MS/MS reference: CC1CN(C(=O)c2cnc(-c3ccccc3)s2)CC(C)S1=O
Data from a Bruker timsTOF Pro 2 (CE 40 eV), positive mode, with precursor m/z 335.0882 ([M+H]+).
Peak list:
121.011=11 160.022=51 [C9H6NS+] 161.029=30 [C9H7NS+]
162.038=100 [C9H8NS+] 188.017=35 [C10H6NOS+] 188.052=18
189.061=46 202.069=10 206.028=26
229.043=20 [C12H9N2OS+] 245.075=71 [C13H13N2OS+] 285.106=11 [C16H17N2OS+]
